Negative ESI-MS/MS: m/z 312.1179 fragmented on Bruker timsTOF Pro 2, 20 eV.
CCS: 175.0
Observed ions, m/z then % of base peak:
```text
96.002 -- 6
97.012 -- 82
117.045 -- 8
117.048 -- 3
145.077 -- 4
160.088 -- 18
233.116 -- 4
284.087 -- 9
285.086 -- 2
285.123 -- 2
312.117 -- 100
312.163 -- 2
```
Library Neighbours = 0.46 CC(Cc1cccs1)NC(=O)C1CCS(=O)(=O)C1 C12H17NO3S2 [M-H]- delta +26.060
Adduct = [M-H]-
Neutral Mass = 313.1249
Candidate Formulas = C17H19N3OS (+0.9 ppm), C16H24ClNOS (-4.9 ppm), C19H17F2NO (-8.4 ppm); 35 CHNOPSFCl formulas within 10 ppm
Formula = C17H19N3OS
Smiles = CCn1c(C(C)NC(=O)Cc2cccs2)nc2ccccc21
Name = N-[1-(1-ethyl-1H-1,3-benzodiazol-2-yl)ethyl]-2-(thiophen-2-yl)acetamide
